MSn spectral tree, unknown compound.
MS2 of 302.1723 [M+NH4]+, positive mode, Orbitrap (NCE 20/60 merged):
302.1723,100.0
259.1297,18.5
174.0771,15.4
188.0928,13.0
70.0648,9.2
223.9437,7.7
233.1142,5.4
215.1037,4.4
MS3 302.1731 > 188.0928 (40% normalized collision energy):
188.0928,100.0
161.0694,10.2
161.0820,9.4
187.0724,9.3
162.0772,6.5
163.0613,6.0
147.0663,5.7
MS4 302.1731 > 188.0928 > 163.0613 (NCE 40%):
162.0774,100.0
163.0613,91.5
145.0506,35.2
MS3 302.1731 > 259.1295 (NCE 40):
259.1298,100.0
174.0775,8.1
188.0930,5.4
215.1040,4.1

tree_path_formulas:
C14H20N7O+ -(C2H5N)-> C12H15N6O+
{"formula": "C14H16N6O", "smiles": "n1cc2c(Nc3ccccc3)nc(NCCO)nc2n1C"}
